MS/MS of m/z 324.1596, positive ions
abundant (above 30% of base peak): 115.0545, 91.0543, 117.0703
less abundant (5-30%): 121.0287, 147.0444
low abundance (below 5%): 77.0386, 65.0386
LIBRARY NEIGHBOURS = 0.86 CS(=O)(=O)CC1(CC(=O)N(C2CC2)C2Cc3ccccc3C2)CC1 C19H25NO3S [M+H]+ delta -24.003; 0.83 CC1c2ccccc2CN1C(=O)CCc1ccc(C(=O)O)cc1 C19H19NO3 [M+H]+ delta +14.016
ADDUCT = [M+H]+
NEUTRAL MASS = 323.1521
CANDIDATE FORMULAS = C20H21NO3 (+0.6 ppm), C15H22ClN5O (+3.2 ppm), C15H21F4NO2 (+4.6 ppm), C12H22FN3O6 (+9.5 ppm); 34 CHNOPSFCl formulas within 10 ppm
FORMULA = C20H21NO3
DIAGNOSTIC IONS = 77.0386 = phenyl
SMILES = c1(C2(C(=O)N(C)CC3COc4ccccc4O3)CC2)ccccc1
INSTRUMENT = Bruker timsTOF Pro 2
COLLISION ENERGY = 60 eV
CCS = 172.8
